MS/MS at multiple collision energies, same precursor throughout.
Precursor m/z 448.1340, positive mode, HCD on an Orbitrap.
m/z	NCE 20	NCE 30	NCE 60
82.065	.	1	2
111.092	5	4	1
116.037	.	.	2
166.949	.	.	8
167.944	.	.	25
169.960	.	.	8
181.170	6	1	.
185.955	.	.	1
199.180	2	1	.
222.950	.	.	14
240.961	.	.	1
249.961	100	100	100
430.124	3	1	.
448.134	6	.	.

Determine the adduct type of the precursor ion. [M+H]+
What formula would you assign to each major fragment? 249.961 C9H5BrN3O+, 167.944 C6H3BrN+
Write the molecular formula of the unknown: C20H26BrN5O2
Can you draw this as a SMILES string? CCCC(C)NC(=O)C1CCCN(C(=O)c2ccc(Br)cc2-n2cncn2)C1
